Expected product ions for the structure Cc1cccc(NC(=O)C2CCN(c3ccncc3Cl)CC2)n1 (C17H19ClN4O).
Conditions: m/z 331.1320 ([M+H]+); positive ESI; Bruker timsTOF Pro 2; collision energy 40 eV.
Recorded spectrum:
LARGE (above 30% of base peak) | 223.0636 [C11H12ClN2O+]; 195.0688 [C10H12ClN2+]; 109.0764 [C6H9N2+]
MEDIUM (5-30%) | 205.0534 [C11H10ClN2+]; 187.0872 [C11H11N2O+]; 141.0215 [C6H6ClN2+]
CCS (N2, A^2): 181.9
